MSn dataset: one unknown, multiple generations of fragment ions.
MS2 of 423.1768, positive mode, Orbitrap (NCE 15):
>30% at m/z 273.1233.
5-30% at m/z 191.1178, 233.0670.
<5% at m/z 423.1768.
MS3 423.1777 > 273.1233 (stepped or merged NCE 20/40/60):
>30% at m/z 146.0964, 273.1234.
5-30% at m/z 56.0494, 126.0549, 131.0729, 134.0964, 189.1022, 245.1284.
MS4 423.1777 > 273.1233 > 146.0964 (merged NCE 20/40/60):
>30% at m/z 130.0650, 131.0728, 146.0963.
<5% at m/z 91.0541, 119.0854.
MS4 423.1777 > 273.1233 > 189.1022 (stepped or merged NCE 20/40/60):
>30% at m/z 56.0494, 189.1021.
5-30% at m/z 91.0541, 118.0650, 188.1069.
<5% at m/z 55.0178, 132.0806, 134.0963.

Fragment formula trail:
C21H23N6O4+ -(C6H6N4O)-> C15H17N2O3+ -(C5H5NO3)-> C10H12N+
C21H23N6O4+ -(C6H6N4O)-> C15H17N2O3+ -(C4H4O2)-> C11H13N2O+
- Precursor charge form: [M+H]+
- What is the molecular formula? C21H22N6O4
- Proposed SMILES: Cc1ccc(N2CCN(C(=O)CCC(=O)Nc3ccc4[nH]c(=O)[nH]c4n3)CC2=O)cc1
